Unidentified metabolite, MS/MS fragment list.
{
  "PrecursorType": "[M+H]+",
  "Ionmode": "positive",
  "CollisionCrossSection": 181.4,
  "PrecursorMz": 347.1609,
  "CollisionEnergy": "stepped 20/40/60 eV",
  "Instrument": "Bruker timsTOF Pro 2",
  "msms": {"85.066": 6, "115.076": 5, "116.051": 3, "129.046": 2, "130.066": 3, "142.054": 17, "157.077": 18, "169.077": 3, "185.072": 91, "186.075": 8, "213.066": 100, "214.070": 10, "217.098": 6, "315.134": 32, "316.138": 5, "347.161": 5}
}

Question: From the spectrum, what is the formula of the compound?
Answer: C18H22N2O5
Question: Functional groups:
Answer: ester; amide; methoxy; benzene ring; indole
Question: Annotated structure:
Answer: O=C(OC)c1c(NC(=O)COCC2CCCO2)c2ccccc2n1C
